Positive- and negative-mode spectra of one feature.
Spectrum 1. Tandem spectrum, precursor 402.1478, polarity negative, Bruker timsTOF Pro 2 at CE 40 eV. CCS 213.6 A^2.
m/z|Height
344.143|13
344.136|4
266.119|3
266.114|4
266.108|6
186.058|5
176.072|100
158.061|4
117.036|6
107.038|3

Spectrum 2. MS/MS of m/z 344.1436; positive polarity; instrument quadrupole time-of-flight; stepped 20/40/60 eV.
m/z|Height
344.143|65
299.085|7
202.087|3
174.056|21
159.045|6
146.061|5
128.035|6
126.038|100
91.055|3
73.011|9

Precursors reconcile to 343.1339 from 402.1478 as [M+CH3COO]-, 343.1363 from 344.1436 as [M+H]+.
- Which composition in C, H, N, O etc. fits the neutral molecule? C18H21N3O2S
- Give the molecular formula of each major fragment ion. from the [M+H]+ precursor, 299.085 C16H15N2O2S+, 174.056 C10H8NO2+, 159.045 C10H7O2+, 146.061 C9H8NO+, 126.038 C6H8NS+
- Structure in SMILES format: Cc1csc(C(C)NC(=O)c2oc3ccccc3c2CN(C)C)n1
